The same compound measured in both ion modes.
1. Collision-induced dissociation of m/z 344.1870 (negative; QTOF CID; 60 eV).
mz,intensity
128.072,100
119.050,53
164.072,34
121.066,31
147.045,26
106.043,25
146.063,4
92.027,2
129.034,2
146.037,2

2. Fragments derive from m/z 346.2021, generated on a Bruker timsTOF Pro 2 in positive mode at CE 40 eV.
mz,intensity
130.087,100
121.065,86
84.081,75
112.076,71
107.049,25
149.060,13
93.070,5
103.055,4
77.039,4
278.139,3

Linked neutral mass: 345.1943 from 344.1870 as [M-H]-; 345.1948 from 346.2021 as [M+H]+
Formula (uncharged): C20H27NO4
Write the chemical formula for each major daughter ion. from the [M-H]- precursor, 164.072 C9H10NO2-; 147.045 C9H7O2-; 128.072 C6H10NO2-; 121.066 C8H9O-; 119.050 C8H7O-
Name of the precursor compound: 1-{3-[3-(cyclopentyloxy)phenyl]propanoyl}-3-methylpyrrolidine-3-carboxylic acid
In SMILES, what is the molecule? CC1(C(=O)O)CCN(C(=O)CCc2cccc(OC3CCCC3)c2)C1
